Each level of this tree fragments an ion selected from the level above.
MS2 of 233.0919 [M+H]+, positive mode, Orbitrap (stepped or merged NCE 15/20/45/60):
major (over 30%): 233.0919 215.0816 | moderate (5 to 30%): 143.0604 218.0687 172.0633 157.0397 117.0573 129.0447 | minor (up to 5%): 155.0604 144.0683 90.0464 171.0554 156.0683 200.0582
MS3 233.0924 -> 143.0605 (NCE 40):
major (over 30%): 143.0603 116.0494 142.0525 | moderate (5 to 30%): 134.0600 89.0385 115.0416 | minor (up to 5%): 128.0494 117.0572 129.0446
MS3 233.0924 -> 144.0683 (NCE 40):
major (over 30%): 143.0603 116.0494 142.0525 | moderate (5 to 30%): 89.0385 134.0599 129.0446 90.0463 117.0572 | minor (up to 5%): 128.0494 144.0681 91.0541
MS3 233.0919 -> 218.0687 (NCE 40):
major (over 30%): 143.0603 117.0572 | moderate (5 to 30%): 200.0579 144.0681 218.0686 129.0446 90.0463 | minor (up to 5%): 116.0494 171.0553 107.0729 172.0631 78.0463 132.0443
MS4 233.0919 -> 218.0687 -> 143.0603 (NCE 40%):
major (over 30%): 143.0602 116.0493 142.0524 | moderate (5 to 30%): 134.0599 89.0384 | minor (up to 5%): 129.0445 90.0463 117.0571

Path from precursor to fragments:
C12H13N2O3+ -(C3H6O3)-> C9H7N2+
C12H13N2O3+ -(C3H5O3)-> C9H8N2+
C12H13N2O3+ -(CH3)-> C11H10N2O3+ -(C2H3O3)-> C9H7N2+
- Assigned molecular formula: C12H12N2O3
- SMILES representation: COc1ccc(C)cc1-n1ccc(C(=O)O)n1
